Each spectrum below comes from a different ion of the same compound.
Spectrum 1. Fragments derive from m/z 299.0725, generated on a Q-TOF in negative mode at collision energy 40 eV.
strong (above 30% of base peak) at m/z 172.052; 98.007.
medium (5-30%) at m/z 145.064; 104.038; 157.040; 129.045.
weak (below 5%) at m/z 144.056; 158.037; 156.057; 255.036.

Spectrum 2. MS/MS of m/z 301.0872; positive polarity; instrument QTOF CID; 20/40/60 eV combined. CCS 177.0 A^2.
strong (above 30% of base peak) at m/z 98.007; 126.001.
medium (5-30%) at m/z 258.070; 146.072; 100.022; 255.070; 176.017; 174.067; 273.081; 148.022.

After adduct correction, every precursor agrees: 300.0798 from 299.0725 as [M-H]-; 300.0799 from 301.0872 as [M+H]+.
FORMULA	C13H12N6OS
FRAGMENTS	from the [M+H]+ precursor, 126.001 C5H4NOS+, 100.022 C4H6NS+, 98.007 C4H4NS+
SMILES	Cc1ncc(C(=O)Nc2cccc(-n3nnnc3C)c2)s1
